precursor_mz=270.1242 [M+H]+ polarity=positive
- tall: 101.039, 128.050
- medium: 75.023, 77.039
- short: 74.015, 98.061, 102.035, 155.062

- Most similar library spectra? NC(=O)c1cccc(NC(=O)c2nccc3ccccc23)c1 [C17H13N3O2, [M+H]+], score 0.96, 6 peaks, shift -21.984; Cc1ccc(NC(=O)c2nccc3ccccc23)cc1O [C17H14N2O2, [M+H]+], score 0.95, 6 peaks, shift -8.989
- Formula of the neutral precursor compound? C15H15N3O2
- Annotated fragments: 128.050 C9H6N+; 77.039 C6H5+
- Compute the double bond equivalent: 10
- Identify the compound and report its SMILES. CN1CCC(NC(=O)c2nccc3ccccc23)C1=O
- Known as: N-(1-methyl-2-oxopyrrolidin-3-yl)isoquinoline-1-carboxamide
- Instrument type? Bruker timsTOF Pro 2
- Collision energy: 60 eV
- Collision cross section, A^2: 159.3
